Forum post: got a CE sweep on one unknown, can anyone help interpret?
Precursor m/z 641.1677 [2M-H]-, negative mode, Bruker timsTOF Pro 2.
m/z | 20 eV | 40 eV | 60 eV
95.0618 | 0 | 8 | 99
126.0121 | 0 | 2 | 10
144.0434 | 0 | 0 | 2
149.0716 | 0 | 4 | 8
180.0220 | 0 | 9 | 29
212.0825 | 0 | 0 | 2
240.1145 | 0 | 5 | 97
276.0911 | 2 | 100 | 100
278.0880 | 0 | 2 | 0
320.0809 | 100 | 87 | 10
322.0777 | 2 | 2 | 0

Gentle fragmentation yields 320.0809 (C15H15ClN3O3-) as the main ion, while stronger fragmentation makes 276.0911 (C14H15ClN3O-) the main ion.
Q: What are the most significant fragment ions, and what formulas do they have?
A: 320.0809 C15H15ClN3O3-, 276.0911 C14H15ClN3O-, 240.1145 C14H14N3O-, 180.0220 C9H7ClNO-, 126.0121 C6H5ClN-, 95.0618 C5H7N2-
Q: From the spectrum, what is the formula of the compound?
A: C15H16ClN3O3
Q: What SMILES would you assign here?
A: Cc1cc(C)n(CCC(=O)Nc2cc(Cl)cc(C(=O)O)c2)n1
